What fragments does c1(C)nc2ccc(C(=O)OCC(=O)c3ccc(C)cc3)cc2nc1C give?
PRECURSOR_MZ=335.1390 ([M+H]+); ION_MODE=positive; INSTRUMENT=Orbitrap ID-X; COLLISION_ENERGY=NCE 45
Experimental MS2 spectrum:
ProductMz,I
157.0759,0.091
158.0837,0.051
175.0865,0.055
185.0709,1.000
203.0815,0.114
335.1389,0.065
